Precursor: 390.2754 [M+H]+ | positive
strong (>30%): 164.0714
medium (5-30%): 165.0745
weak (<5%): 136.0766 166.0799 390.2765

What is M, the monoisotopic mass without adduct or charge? 389.2678
Based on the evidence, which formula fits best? C22H35N3O3
MS2 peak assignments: 164.0714 C9H10NO2+
Neutral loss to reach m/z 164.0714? C13H26N2O
Functional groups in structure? amide, pyridine
Structure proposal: CCc1cc(C(=O)N(CC(=O)NC)CC2CCC(C(C)C)CC2)cn(C)c1=O
Instrument: Bruker timsTOF Pro 2
Which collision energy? 40 eV
CCS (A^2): 209.6
